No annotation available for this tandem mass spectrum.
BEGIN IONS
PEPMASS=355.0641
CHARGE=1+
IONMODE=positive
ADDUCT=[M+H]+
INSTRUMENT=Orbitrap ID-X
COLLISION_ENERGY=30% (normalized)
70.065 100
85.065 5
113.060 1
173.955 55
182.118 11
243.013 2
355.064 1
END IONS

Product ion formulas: 182.118 C10H16NO2+, 173.955 C5H5BrNO+, 70.065 C4H8N+. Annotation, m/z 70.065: C4H8N+. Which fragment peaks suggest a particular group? 70.065 = pyrrolinium (proline/pyrrolidine immonium). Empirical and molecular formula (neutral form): C15H19BrN2O3. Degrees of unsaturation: 7. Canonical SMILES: O=C(C1CCOCC1)N1CCC(Oc2ccncc2Br)C1.
